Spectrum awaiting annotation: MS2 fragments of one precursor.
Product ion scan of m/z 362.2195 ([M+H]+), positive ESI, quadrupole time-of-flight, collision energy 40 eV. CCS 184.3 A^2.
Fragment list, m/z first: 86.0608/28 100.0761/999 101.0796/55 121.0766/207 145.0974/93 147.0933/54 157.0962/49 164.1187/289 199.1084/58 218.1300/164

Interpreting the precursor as [M+H]+ gives M = 362.2195 - 1.0073, i.e. 361.2122 Da.
Q: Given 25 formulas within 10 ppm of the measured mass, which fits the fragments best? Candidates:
C15H28FN5O4 -0.9 ppm, 97%
C16H32N3O4P -2.3 ppm, 97%
C18H27N5O3 +2.3 ppm, 97%
Rather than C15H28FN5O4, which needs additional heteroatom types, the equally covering C18H27N5O3 is selected (+2.3 ppm, RDBE 8).
Product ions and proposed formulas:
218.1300 C12H16N3O+, loss of C6H12N2O2
199.1084 C9H15N2O3+, loss of C9H13N3
164.1187 C9H14N3+, loss of C9H14N2O3
147.0933 C9H11N2+, loss of C9H17N3O3
145.0974 C6H13N2O2+, loss of C12H15N3O
121.0766 C7H9N2+, loss of C11H19N3O3
100.0761 C5H10NO+, loss of C13H18N4O2; methylene-morpholinium
Substructures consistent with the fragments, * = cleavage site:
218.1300 *CCC(=O)N1CCN(c2ccccn2)CC1
199.1084 *C(=O)CCNC(=O)C1CN(C)CCO1
164.1187 *N1CCN(c2ccccn2)CC1
147.0933 *CCN(CC*)c1ccccn1
Name: 4-methyl-N-{3-oxo-3-[4-(pyridin-2-yl)piperazin-1-yl]propyl}morpholine-2-carboxamide; Formula: C18H27N5O3; SMILES: CN1CCOC(C(=O)NCCC(=O)N2CCN(c3ccccn3)CC2)C1
